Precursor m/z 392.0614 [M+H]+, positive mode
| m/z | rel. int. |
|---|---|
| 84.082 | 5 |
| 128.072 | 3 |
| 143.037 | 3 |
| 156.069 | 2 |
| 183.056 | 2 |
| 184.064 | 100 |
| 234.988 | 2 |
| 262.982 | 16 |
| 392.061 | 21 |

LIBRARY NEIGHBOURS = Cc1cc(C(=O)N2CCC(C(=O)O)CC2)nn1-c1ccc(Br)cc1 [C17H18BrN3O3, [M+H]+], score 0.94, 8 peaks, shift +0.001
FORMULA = C17H18BrN3O3
FRAGMENTS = 262.982 C11H8BrN2O+, 184.064 C11H8N2O+, 84.082 C5H10N+
SMILES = N1(C(=O)c2cc(C)n(-c3ccc(Br)cc3)n2)CCC(C)(C(=O)O)C1
INSTRUMENT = Bruker timsTOF Pro 2
COLLISION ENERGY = 40 eV
CCS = 184.5
